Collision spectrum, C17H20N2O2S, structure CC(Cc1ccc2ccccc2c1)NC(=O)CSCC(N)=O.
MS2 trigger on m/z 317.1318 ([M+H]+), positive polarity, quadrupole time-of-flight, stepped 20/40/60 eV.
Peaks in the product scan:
141.071	999	C11H9+
169.102	543	C13H13+
272.111	332	C16H18NOS+
300.106	130	C17H18NO2S+
198.129	101	C14H16N+
115.055	85
181.102	70
Collision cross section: 170.3
